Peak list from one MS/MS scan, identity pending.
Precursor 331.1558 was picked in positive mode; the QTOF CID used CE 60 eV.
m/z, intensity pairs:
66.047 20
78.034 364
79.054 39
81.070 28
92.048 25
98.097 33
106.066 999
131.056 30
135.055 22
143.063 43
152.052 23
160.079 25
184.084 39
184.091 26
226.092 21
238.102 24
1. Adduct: [M+H-H2O]+
2. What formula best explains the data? C20H20N4O2
3. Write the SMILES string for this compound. Cc1cc(=O)c(C(=O)Nc2ccccc2NCCc2ccccn2)c[nH]1
